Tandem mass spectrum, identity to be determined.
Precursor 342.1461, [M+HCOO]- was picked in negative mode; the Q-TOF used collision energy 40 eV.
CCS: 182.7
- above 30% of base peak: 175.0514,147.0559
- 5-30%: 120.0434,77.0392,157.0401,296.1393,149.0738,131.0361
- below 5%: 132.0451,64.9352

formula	C17H19N3O2
rdbe	10
smiles	CC(NC(=O)NCc1cccc(C(N)=O)c1)c1ccccc1
